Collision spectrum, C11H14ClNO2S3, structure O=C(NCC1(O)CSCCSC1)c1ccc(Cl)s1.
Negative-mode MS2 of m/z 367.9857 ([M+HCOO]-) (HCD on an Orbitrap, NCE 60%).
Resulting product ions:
116.956/1000,
41.998/821,
58.995/532,
98.024/321,
80.980/290,
44.998/178,
197.978/110,
126.001/109
